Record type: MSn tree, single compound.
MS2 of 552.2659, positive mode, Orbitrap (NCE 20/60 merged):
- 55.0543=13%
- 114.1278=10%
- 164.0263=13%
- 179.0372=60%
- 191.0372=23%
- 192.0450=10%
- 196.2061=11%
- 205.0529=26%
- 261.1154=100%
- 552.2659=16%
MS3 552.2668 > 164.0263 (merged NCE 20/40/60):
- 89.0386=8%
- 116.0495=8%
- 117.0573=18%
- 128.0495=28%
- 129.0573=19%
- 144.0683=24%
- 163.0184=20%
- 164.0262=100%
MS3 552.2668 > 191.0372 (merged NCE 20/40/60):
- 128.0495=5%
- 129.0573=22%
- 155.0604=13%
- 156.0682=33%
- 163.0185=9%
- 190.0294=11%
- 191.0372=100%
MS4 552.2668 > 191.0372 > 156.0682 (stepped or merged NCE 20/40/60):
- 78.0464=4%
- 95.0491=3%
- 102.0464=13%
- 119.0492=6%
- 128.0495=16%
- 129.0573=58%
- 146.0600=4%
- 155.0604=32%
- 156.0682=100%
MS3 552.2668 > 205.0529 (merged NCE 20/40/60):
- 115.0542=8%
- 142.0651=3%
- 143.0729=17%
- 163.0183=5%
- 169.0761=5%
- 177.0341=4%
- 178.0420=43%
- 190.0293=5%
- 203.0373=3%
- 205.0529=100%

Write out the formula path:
C31H40Cl2N5+ -(C22H33ClN4)-> C9H7ClN+
C31H40Cl2N5+ -(C21H32ClN3)-> C10H8ClN2+ -(Cl)-> C10H8N2+
C31H40Cl2N5+ -(C20H30ClN3)-> C11H10ClN2+
How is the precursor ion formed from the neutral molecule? [M+H]+. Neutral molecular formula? C31H39Cl2N5. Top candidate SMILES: CN(CCCCCCNc1ccnc2cc(Cl)ccc12)CCCCCCNc1ccnc2cc(Cl)ccc12.
